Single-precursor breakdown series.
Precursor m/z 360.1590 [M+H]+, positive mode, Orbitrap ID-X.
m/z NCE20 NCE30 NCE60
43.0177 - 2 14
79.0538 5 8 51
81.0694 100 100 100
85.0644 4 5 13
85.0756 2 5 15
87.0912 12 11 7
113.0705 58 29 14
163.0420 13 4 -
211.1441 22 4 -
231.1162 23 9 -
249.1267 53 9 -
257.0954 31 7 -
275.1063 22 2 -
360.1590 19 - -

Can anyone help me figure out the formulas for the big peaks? 275.1063 C11H19N2O4S+; 257.0954 C11H17N2O3S+; 249.1267 C10H21N2O3S+; 231.1162 C10H19N2O2S+; 163.0420 C6H11O3S+; 113.0705 C5H9N2O+; 87.0912 C4H11N2+; 85.0756 C4H9N2+. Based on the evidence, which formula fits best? C15H25N3O5S. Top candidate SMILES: C(=O)(C(=O)NC1CC1)N1CCN(S(=O)(=O)CC2CCCCO2)CC1.
